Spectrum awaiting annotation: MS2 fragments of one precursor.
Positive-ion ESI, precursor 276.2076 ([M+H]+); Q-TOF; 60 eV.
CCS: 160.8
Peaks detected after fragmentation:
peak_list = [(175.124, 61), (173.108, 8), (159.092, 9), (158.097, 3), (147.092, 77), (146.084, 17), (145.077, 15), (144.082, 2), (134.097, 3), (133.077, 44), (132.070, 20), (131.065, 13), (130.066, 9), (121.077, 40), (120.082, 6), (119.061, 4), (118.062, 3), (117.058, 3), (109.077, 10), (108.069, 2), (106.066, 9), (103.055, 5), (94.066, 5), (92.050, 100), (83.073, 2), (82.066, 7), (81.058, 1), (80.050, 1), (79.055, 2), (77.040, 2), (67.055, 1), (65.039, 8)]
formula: C16H25N3O
groups: alcohol, tertiary amine, aniline nitrogen, pyridine, pyrrolidine
smiles: Cc1cccc(N2CCCC2CN2CCCC2CO)n1
